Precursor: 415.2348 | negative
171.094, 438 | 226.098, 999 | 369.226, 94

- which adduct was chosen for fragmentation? [M+HCOO]-
- Monoisotopic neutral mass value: 370.2369
- Provide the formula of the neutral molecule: C21H30N4O2
- Substructures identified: urea, benzene ring, pyridine, morpholine
- Suggested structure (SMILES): CC(C)CC1COCCN1C(=O)NCc1cc(N(C)C)nc2ccccc12
- MS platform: Bruker timsTOF Pro 2
- Collision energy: 40 eV
- CCS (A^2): 202.6
